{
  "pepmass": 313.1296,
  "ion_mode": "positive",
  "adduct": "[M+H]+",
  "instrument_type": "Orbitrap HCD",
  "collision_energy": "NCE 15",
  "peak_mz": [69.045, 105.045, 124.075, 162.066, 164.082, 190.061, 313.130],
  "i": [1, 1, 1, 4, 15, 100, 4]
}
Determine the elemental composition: C16H16N4O3
Please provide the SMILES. COc1ccc(NC(=O)c2cccn2Cc2noc(C)n2)cc1
